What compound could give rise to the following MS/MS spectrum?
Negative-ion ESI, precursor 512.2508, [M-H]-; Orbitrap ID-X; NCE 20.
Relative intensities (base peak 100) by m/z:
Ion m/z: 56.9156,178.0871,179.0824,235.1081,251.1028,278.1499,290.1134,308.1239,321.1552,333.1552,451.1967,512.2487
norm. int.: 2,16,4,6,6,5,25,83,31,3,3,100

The [M-H]- assignment implies a neutral mass of 512.2508 + 1.0073 = 513.2581 Da.
Only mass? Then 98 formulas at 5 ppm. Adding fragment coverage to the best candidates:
C21H36ClN9O4 +0.4 ppm, 99%
C20H36N9O5P +0.7 ppm, 99%
C26H35N5O6 -1.3 ppm, 99%
Rather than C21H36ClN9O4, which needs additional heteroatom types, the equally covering C26H35N5O6 is selected (-1.3 ppm, RDBE 12).
The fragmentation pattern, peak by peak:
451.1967 C24H27N4O5-, loss of C2H7NO
333.1552 C16H21N4O4-, loss of C10H13NO2
321.1552 C15H21N4O4-, loss of C11H13NO2
290.1134 C14H16N3O4-, loss of C12H18N2O2
278.1499 C14H20N3O3-, loss of C12H14N2O3
235.1081 C12H15N2O3-, loss of C14H19N3O3
179.0824 C9H11N2O2-, loss of C17H23N3O4
178.0871 C10H12NO2-, loss of C16H22N4O4
Parts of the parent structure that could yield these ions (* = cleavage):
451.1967 *C(=O)C(Cc1ccccc1)N(C)C(=O)CNC(=O)C(C)NC(=O)C(N)Cc1ccc(O)cc1
321.1552 *N(C)C(=O)CNC(=O)C(C)NC(=O)C(N)Cc1ccc(O)cc1
290.1134 *C(=O)CNC(=O)C(C)NC(=O)C(N)Cc1ccc(O)cc1
278.1499 *NCC(=O)N(C)C(Cc1ccccc1)C(=O)NCCO
Identified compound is DAMGO; C26H35N5O6; CC(NC(=O)C(N)Cc1ccc(O)cc1)C(=O)NCC(=O)N(C)C(Cc1ccccc1)C(=O)NCCO
